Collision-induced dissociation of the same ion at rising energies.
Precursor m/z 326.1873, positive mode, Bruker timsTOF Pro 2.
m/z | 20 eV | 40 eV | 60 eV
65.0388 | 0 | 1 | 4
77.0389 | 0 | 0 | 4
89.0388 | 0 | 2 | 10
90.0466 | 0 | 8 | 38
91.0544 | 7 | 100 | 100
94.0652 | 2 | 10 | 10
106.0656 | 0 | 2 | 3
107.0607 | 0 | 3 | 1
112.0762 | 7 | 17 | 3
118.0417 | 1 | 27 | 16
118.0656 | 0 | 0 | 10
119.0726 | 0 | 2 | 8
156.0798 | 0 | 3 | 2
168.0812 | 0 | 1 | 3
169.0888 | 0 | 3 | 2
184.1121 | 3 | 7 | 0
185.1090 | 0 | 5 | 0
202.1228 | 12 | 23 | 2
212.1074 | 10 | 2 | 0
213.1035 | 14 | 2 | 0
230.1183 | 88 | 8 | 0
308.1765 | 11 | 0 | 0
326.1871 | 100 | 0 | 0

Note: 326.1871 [C19H24N3O2+] is the top peak at low CE, replaced by 91.0544 [C7H7+] once the energy is high.
Q: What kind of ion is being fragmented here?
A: [M+H]+
Q: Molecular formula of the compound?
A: C19H23N3O2
Q: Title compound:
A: 5-{4-[(3,5-dimethyl-1H-pyrazol-1-yl)methyl]benzoyl}-5-azaspiro[2.4]heptan-7-ol
Q: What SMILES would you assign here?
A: Cc1cc(C)n(Cc2ccc(C(=O)N3CC(O)C4(CC4)C3)cc2)n1
